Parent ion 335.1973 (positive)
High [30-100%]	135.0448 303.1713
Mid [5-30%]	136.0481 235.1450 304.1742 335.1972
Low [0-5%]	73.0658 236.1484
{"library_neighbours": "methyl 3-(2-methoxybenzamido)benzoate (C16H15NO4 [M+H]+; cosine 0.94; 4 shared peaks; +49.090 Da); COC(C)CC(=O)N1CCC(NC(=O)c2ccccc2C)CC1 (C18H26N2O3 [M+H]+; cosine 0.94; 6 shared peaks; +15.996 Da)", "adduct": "[M+H]+", "neutral_mass": "334.1893", "candidate_formulas": "C18H26N2O4 (+2.3 ppm), C16H31FN2S2 (-3.7 ppm), C9H25F3N8S (+7.6 ppm); 28 CHNOPSFCl formulas within 10 ppm", "formula": "C18H26N2O4", "neutral_losses": "CH4O (methanol) to 303.1713", "rdbe": "7", "smiles": "COc1ccc(C(=O)N2CCCN(C(=O)C(C)(C)OC)CC2)cc1", "name": "2-methoxy-1-[4-(4-methoxybenzoyl)-1,4-diazepan-1-yl]-2-methylpropan-1-one", "instrument": "Bruker timsTOF Pro 2", "collision_energy": "20 eV", "ccs": "176.3"}
